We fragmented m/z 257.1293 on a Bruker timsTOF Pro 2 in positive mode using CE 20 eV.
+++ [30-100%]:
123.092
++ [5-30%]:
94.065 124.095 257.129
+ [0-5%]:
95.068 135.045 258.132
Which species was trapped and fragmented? [M+H]+
Candidate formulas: C15H16N2O2 (+3.3 ppm), C10H16F4N2O (+8.4 ppm), C12H20N2O2S (-9.9 ppm); 19 CHNOPSFCl formulas within 10 ppm
Which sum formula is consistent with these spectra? C15H16N2O2
Determine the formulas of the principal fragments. 135.045 C8H7O2+, 123.092 C7H11N2+, 94.065 C6H8N+
Structure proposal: Cc1ccc(O)c(C(=O)N(C)Cc2cccnc2)c1
State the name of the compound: 2-hydroxy-N,5-dimethyl-N-[(pyridin-3-yl)methyl]benzamide
